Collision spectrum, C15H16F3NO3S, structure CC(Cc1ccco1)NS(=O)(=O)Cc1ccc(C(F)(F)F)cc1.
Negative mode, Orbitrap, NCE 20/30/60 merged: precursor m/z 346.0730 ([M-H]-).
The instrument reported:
| m/z (Th) | height |
| --- | --- |
| 63.9619 | 26 |
| 64.9697 | 86 |
| 77.9649 | 4 |
| 78.9727 | 15 |
| 79.9568 | 4 |
| 104.9883 | 3 |
| 105.9962 | 47 |
| 159.0418 | 13 |
| 202.0169 | 4 |
| 238.0145 | 79 |
| 264.0300 | 30 |
| 346.0720 | 100 |
